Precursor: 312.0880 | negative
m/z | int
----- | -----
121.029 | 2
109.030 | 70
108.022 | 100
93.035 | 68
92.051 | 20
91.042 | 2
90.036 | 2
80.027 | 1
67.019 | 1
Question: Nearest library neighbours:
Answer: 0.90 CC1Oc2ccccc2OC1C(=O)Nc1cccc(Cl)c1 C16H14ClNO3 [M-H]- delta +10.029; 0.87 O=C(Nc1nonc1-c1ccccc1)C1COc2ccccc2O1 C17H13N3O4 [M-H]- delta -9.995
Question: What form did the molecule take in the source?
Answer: [M-H]-
Question: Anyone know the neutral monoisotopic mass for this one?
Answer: 313.0950
Question: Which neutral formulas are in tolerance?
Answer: C17H15NO5 (+0.8 ppm), C12H16ClN5O3 (+3.5 ppm), C18H16FNOS (+5.2 ppm), C10H20NO8P (+8.4 ppm), C14H19NO5S (-10.0 ppm); 51 CHNOPSFCl formulas within 10 ppm
Question: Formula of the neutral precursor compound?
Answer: C17H15NO5
Question: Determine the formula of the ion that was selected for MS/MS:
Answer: C17H14NO5-
Question: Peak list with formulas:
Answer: 109.030 C6H5O2-; 108.022 C6H4O2-; 93.035 C6H5O-
Question: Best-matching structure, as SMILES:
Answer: CC1Oc2ccccc2OC1C(=O)Nc1cccc(C(=O)O)c1
Question: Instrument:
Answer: Bruker timsTOF Pro 2
Question: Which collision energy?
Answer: 60 eV
Question: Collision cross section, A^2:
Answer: 175.8
